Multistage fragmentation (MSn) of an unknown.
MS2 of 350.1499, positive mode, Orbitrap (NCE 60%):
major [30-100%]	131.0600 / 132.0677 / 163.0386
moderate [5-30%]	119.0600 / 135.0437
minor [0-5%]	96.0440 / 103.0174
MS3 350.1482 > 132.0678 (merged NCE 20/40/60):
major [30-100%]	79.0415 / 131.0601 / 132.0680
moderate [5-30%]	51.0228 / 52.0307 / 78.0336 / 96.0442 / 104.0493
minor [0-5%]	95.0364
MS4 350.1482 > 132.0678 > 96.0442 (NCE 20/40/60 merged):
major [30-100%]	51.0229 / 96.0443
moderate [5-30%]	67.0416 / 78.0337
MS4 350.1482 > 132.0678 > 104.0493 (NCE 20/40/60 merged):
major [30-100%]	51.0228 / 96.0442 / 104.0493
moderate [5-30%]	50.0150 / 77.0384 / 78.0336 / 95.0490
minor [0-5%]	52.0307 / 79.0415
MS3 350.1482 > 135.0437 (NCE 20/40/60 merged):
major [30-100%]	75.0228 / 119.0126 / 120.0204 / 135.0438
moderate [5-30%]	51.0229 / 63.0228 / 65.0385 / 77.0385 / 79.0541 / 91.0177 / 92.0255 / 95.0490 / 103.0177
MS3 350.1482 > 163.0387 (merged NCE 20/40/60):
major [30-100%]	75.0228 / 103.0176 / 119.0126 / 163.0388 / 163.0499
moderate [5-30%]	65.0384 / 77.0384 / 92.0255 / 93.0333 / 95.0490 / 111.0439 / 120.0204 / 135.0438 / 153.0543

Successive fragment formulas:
C20H20N3O3+ -(C12H12NO3)-> C8H8N2+ -(CH2N)-> C7H6N+
C20H20N3O3+ -(C12H13N3O)-> C8H7O2+
C20H20N3O3+ -(C11H13N3)-> C9H7O3+
adduct	[M+H]+
formula	C20H19N3O3
smiles	COC(=O)c1ccc(C(=O)N(Cc2cnc3ccccn23)C2CC2)cc1
